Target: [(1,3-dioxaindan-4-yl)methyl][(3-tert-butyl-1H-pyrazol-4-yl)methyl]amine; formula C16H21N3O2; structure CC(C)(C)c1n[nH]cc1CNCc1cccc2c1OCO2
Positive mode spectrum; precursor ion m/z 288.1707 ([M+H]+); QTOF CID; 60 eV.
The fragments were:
68.050 = 29 | 77.039 = 73 C6H5+ | 80.050 = 59 | 83.061 = 98 C4H7N2+ | 94.065 = 44 C6H8N+ | 95.061 = 364 C5H7N2+ | 107.060 = 49 C6H7N2+ | 109.076 = 43 C6H9N2+ | 121.076 = 229 C7H9N2+ | 122.084 = 999 C7H10N2+ | 135.044 = 75 C8H7O2+ | 137.107 = 84 C8H13N2+
